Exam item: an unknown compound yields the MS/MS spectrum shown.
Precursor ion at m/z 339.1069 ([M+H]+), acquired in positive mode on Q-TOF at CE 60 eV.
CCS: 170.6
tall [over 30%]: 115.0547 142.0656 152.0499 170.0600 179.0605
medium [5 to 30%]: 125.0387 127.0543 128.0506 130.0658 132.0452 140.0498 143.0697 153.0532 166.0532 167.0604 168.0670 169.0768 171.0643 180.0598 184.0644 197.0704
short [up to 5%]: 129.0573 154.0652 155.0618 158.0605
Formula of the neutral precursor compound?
C15H13F3N4O2
Assigned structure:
N#CC1CN(C(=O)NCC(F)(F)F)CC12C(=O)Nc1ccccc12
